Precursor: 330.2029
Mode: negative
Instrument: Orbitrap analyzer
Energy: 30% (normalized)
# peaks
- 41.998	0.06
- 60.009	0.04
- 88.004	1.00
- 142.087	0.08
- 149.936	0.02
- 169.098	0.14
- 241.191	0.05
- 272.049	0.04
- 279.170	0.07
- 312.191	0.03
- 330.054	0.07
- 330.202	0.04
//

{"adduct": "[M-H]-", "neutral_mass": "331.2107", "precursor_ion": "C15H28N3O5-", "fragments": "279.170 C15H23N2O3-, 241.191 C13H25N2O2-, 169.098 C8H13N2O2-, 142.087 C7H12NO2-, 88.004 C2H2NO3-, 60.009 CH2NO2-, 41.998 CNO-", "diagnostic_ions": "41.998 = cyanate", "formula": "C15H29N3O5", "rdbe": "3", "class": "Organic oxygen compounds > Organooxygen compounds > Alcohols and polyols", "groups": "amide, alcohol", "name": "Marimastat", "smiles": "CNC(=O)C(NC(=O)C(CC(C)C)C(O)C(=O)NO)C(C)(C)C"}
